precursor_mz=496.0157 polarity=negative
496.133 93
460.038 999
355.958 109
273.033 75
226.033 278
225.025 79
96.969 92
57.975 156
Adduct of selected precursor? [M+Cl]-
Which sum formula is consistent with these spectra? C18H15N5O6S2
What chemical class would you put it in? Benzenoids > Benzene and substituted derivatives > Benzenesulfonamides
Proposed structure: COc1nccnc1NS(=O)(=O)c1ccc(NC(=O)C=Cc2ccc([N+](=O)[O-])s2)cc1
Common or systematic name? Necrosulfonamide
MS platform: Orbitrap ID-X, MSn scans merged into one pseudo-MS2
Energy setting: merged NCE 15/20/40/60
